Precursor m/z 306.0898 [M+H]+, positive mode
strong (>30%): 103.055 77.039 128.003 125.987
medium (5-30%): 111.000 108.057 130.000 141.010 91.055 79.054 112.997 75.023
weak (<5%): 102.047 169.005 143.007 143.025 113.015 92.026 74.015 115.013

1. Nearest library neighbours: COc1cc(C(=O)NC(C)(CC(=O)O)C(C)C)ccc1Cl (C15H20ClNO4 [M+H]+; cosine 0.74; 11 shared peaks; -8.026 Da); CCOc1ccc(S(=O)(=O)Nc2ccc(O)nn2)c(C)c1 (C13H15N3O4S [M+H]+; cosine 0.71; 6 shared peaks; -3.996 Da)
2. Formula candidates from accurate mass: C7H18ClFN5O3P (+1.8 ppm), C16H16ClNO3 (+2.1 ppm), C12H17F2N3S2 (-2.2 ppm), C8H20ClN3O5S (+4.3 ppm), C8H21FN3O2PS2 (+9.3 ppm); 54 CHNOPSFCl formulas within 10 ppm
3. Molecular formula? C16H16ClNO3
4. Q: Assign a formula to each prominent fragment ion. 141.010 C7H6ClO+; 128.003 C6H5ClO+; 125.987 C6H3ClO+; 111.000 C6H4Cl+; 103.055 C8H7+; 91.055 C7H7+; 79.054 C6H7+; 77.039 C6H5+
5. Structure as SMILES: COc1cc(C(=O)NC(CO)c2ccccc2)ccc1Cl
6. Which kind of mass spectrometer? Bruker timsTOF Pro 2
7. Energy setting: 60 eV
8. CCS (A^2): 173.1
